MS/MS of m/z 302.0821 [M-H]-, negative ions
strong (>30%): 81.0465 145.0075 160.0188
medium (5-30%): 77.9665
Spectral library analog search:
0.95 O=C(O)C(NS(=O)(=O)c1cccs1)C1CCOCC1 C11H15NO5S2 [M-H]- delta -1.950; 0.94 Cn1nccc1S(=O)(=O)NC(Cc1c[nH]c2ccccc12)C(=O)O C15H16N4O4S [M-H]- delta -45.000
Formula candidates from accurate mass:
C11H14F5NO3 (0.0 ppm), C19H13NO3 (-0.6 ppm), C11H17N3O5S (+1.6 ppm), C17H12F3NO (+7.5 ppm); 54 CHNOPSFCl formulas within 10 ppm
Neutral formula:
C11H17N3O5S
What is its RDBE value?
5
Annotated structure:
Cn1nccc1S(=O)(=O)NC(C(=O)O)C1CCOCC1
Instrument:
Bruker timsTOF Pro 2
CE:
40 eV
Collision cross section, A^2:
162.1
